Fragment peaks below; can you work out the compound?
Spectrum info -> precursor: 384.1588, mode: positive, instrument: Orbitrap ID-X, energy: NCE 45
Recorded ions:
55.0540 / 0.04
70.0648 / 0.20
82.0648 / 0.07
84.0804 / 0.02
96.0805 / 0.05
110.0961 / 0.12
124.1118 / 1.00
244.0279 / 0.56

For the [M+H]+ case the neutral comes to 384.1588 - 1.0073 = 383.1515 Da.
Elemental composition C17H25N3O5S (+0.1 ppm, RDBE 7), picked from 50 formulas within 5 ppm.
Going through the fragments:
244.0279 C9H10NO5S+, loss of C8H16N2
124.1118 C8H14N+, loss of C9H12N2O5S
110.0961 C7H12N+, loss of C10H14N2O5S
96.0805 C6H10N+, loss of C11H16N2O5S
82.0648 C5H8N+, loss of C12H18N2O5S
70.0648 C4H8N+, loss of C13H18N2O5S; pyrrolinium (proline/pyrrolidine immonium)
55.0540 C4H7+, loss of C13H19N3O5S
Fragment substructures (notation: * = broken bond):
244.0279 *C(=O)c1cc(S(N)(=O)=O)cc(OC)c1OC
124.1118 *CC1CCCN1CC=C
110.0961 *C1CCCN1CC=C
Result: Veralipride | C17H25N3O5S | C=CCN1CCCC1CNC(=O)c1cc(S(N)(=O)=O)cc(OC)c1OC
Molecule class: Benzenesulfonamides
